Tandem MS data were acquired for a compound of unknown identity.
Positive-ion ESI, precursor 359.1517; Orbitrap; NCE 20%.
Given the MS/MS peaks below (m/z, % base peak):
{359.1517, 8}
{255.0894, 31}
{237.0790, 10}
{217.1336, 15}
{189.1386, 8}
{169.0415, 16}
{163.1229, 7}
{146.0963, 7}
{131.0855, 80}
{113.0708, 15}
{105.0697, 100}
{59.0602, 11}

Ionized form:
[M+H]+
exact_mass_neutral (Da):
358.1448
Q: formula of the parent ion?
C20H24ClN2O2+
Main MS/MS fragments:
255.0894 C12H16ClN2O2+; 237.0790 C12H14ClN2O+; 217.1336 C13H17N2O+; 169.0415 C9H10ClO+; 131.0855 C10H11+; 113.0708 C5H9N2O+; 105.0697 C8H9+; 59.0602 C2H7N2+
What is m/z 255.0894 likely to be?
C12H16ClN2O2+
Going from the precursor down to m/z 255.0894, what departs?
C8H8
Best-fit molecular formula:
C20H23ClN2O2
Degree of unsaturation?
10
Functional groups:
amide, benzene ring, aryl chloride
Exam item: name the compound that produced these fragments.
2-(4-chloro-3-methylphenoxy)-N'-[(1E)-3-phenylbutylidene]propanehydrazide
Structure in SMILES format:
C(C)(CC=NNC(=O)C(C)Oc1ccc(Cl)c(C)c1)c1ccccc1
